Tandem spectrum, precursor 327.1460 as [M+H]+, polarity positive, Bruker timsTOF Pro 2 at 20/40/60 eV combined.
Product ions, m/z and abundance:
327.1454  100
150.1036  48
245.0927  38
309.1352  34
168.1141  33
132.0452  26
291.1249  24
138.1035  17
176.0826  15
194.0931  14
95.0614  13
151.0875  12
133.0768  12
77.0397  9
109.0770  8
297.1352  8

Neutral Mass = 326.1379
Candidate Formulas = C14H25ClF2N2S (-2.4 ppm), C17H18N4O3 (+2.6 ppm), C17H26O2S2 (+4.0 ppm); 45 CHNOPSFCl formulas within 10 ppm
Formula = C17H18N4O3
Precursor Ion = C17H19N4O3+
Fragments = 309.1352 C17H17N4O2+; 245.0927 C13H13N2O3+; 168.1141 C8H14N3O+; 150.1036 C8H12N3+; 132.0452 C8H6NO+
Smiles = Cn1nccc1C1OCCC1NC(=O)Cc1noc2ccccc12
